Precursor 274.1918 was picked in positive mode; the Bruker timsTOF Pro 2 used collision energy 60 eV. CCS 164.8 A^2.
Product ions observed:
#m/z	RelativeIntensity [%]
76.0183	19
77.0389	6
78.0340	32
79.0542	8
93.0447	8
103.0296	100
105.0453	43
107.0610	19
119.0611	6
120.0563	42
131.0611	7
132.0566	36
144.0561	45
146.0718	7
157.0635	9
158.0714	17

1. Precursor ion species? [M+H]+
2. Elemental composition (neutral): C16H23N3O
3. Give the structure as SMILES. CC(C)(C)C1CCC(CO)N(c2ncccc2C#N)C1
